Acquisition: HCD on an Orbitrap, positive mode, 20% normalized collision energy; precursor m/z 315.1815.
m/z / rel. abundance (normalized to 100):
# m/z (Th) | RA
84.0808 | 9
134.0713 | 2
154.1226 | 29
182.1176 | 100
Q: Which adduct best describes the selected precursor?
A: [M+H]+
Q: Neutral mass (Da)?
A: 314.1743
Q: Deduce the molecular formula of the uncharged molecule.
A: C17H22N4O2
Q: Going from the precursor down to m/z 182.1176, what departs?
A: C7H7N3
Q: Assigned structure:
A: CCCC(=O)N1CCCCC1C(=O)Nc1nc2ccccc2[nH]1
